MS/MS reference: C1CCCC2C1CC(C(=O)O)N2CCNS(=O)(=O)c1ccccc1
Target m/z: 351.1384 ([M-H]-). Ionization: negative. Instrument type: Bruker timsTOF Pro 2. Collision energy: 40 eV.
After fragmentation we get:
92.051:127 141.002:92 156.012:999 168.103:283 225.071:129 307.148:64
